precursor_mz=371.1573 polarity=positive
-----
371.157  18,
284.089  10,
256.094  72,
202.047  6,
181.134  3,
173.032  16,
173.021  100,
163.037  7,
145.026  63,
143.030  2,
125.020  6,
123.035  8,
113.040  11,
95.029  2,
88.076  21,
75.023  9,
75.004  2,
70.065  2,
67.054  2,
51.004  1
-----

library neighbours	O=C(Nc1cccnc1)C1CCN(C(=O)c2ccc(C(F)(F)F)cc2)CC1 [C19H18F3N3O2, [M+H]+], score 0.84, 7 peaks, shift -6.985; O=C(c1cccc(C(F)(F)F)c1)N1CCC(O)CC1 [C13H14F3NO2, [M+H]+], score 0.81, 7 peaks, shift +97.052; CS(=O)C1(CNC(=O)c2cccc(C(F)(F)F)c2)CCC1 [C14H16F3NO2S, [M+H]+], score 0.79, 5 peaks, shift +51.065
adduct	[M+H]+
formula	C18H21F3N2O3
precursor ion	C18H22F3N2O3+
smiles	O=C(c1cccc(C(F)(F)F)c1)N1CCC(C(=O)N2CCOCC2)CC1
instrument	Orbitrap ID-X, MSn scans merged into one pseudo-MS2
collision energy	stepped or merged NCE 20/30/40/60
